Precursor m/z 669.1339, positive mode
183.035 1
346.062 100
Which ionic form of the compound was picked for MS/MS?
[2M+Na]+
What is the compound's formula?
C14H11F2N3O4
MS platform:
Bruker timsTOF Pro 2
Which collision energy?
40 eV
CCS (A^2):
240.8
